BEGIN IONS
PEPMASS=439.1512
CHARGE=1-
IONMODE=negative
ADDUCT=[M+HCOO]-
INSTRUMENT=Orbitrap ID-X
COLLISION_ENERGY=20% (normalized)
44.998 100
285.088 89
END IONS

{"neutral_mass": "394.1529", "fragments": "285.088 C15H13N2O4-, 44.998 CHO2-", "formula": "C22H22N2O5", "groups": "lactone, amide, carbamate, benzene ring, piperidine", "smiles": "O=C(NCC(=O)N1CCC2(CC1)OC(=O)c1ccccc12)OCc1ccccc1"}
